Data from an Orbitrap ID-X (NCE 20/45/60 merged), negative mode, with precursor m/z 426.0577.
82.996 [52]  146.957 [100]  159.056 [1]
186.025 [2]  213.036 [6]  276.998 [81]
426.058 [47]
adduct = [M-H]-
neutral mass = 427.0660
candidate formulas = C20H20ClF2NOS2 (+1.6 ppm), C20H17N3O4S2 (-2.5 ppm), C11H19FN7O4PS2 (-2.8 ppm), C16H18F4NO4PS (+4.6 ppm); 131 CHNOPSFCl formulas within 5 ppm
formula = C20H17N3O4S2
precursor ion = C20H16N3O4S2-
rdbe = 14
groups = aniline nitrogen; sulfonamide; benzene ring; thiophene
smiles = CCOc1ccc(-c2nc(-c3ccc(NS(=O)(=O)c4cccs4)cc3)no2)cc1
name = N-{4-[5-(4-ethoxyphenyl)-1,2,4-oxadiazol-3-yl]phenyl}thiophene-2-sulfonamide
